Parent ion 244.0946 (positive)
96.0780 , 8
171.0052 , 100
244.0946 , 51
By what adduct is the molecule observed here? [M+Na]+
Anyone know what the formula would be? C12H15NO3
Assigned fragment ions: 171.0052 C8H4NaO3+, 96.0780 C4H11NNa+
SMILES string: CC(C)(C)NC(=O)c1ccccc1C(=O)O
What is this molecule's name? 2-(tert-butylcarbamoyl)benzoic acid
MS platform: Orbitrap ID-X
Energy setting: 15% (normalized)
